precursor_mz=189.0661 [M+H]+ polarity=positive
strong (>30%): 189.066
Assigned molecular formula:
C10H8N2O2
Which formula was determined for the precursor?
C10H9N2O2+
Count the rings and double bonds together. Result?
8
Which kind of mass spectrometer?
Orbitrap ID-X
CE:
NCE 20
